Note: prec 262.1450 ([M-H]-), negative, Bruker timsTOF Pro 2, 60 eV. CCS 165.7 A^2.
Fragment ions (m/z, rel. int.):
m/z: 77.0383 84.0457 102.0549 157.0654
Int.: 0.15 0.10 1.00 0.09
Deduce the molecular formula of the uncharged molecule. C15H21NO3
Count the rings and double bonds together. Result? 6
Resolved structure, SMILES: c1cccc(C(C)(C)CC(=O)NCCCC(=O)O)c1
